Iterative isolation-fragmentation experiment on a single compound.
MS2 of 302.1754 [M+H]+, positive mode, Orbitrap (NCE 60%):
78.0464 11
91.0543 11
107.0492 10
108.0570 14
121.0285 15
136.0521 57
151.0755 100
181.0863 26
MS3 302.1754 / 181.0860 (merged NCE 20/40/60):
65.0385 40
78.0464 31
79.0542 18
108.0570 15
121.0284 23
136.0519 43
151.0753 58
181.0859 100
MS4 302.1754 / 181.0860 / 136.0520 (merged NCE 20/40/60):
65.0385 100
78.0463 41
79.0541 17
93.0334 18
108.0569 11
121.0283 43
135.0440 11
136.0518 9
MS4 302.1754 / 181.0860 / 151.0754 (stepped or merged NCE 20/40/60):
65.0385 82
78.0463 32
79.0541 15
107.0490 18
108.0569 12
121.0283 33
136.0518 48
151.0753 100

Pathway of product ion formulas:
C18H24NO3+, minus C8H11N gives C10H13O3+, minus C2H5O gives C8H8O2+
C18H24NO3+, minus C8H11N gives C10H13O3+, minus CH2O gives C9H11O2+
- So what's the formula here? C18H23NO3
- Which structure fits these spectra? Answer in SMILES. COc1cc(OC)c(OC)cc1CNC(C)c1ccccc1
